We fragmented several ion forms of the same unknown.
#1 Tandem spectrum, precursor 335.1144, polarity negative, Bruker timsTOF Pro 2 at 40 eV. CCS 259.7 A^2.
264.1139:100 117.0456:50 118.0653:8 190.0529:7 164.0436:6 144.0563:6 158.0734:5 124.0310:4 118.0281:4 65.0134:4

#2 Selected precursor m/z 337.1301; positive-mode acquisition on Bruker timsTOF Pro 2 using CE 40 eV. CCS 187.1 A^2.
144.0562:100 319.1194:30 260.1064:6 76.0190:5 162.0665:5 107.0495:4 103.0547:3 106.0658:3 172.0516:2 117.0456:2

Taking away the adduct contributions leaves 336.1217 from 335.1144 as [M-H]-; 336.1228 from 337.1301 as [M+H]+.
Formula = C18H16N4O3
Fragments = from the [M-H]- precursor, 144.0563 C8H6N3-; 118.0653 C8H8N-; 118.0281 C7H4NO-; 65.0134 C3HN2-
Smiles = O=C(O)CCc1ccc(NC(=O)c2cc(-n3cccn3)ccn2)cc1
Name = 3-{4-[4-(1H-pyrazol-1-yl)pyridine-2-amido]phenyl}propanoic acid
